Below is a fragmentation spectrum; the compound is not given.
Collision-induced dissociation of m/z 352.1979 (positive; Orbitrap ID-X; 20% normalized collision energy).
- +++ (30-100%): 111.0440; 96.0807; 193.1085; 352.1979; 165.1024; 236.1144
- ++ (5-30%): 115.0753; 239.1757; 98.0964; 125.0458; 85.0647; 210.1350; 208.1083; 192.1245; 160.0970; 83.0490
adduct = [M+H]+
formula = C16H25N5O4
smiles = COC1(C(=O)NC2CCN(C(=O)c3cn[nH]n3)C(C)C2)CCCOC1
